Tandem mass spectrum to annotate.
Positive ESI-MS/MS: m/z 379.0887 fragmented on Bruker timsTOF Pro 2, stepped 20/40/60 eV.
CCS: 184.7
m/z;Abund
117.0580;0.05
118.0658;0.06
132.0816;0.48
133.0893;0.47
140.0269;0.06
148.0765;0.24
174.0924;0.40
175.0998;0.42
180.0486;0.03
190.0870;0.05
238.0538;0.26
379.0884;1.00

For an [M+H]+ ion, the uncharged species has mass 379.0887 - 1.0073 = 378.0814 Da.
Of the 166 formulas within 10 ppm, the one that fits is C18H19ClN2O3S (+2.5 ppm, RDBE 10).
With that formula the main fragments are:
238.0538 C11H12NO3S+, loss of C7H8ClN
174.0924 C11H12NO+, loss of C7H8ClNO2S
148.0765 C9H10NO+, loss of C9H10ClNO2S
133.0893 C9H11N+, loss of C9H9ClNO3S
132.0816 C9H10N+, loss of C9H10ClNO3S
Q: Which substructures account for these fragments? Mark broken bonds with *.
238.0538 *S(=O)(=O)c1ccc2c(c1)CCCN2C(C)=O
174.0924 *c1ccc2c(c1)CCCN2C(C)=O
133.0893 *c1ccc2c(c1)CCCN2*
132.0816 *c1ccc2c(c1)CCCN2*
The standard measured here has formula C18H19ClN2O3S and structure CC(=O)N1CCCc2cc(S(=O)(=O)Nc3cccc(Cl)c3C)ccc21.
